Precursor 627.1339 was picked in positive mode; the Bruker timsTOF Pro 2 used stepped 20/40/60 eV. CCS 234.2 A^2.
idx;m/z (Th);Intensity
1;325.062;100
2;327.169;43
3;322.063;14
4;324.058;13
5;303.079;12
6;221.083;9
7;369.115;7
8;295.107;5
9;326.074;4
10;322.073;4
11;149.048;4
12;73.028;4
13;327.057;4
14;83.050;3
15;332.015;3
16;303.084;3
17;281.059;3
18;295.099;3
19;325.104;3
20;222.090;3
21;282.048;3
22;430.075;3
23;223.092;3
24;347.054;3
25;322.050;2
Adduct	[2M+Na]+
Neutral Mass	302.0725
Formula	C15H14N2O3S
Smiles	O=C(O)C1CCN(C(=O)c2cc(-c3ccccc3)ns2)C1
Name	1-(3-phenyl-1,2-thiazole-5-carbonyl)pyrrolidine-3-carboxylic acid
